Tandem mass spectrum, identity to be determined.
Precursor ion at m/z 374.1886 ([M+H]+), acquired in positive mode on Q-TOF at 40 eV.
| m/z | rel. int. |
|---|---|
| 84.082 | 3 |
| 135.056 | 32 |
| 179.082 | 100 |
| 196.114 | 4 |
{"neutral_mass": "373.1802", "precursor_ion": "C20H25FN3O3+", "fragments": "196.114 C11H15FNO+", "diagnostic_ions": "84.082 = tetrahydropyridinium (piperidine type)", "formula": "C20H24FN3O3", "rdbe": "10", "groups": "amide, benzene ring, piperidine, pyrazole, aryl fluoride", "smiles": "CC1Cc2c(C(=O)N3CCC(Oc4cccc(F)c4)CC3)n[nH]c2C(C)O1"}
